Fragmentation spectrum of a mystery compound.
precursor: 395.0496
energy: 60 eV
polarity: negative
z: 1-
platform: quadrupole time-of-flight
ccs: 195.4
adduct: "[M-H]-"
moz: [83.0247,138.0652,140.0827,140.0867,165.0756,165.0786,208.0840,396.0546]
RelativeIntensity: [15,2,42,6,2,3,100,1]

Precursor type [M-H]-; M(neutral) = 395.0496 + 1.0073 = 396.0569 Da.
Accurate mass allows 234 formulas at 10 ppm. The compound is C15H14ClFN6O2S (-0.7 ppm, 11 rings plus double bonds).
Explaining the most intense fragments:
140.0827 C6H10N3O-, loss of C9H3ClFN3OS
83.0247 C3H3N2O-, loss of C12H10ClFN4OS
Everything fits C(=O)(Nc1nnc(-c2ccc(Cl)cc2F)s1)N1CCN2C(=O)NCC2C1, a C15H14ClFN6O2S molecule.
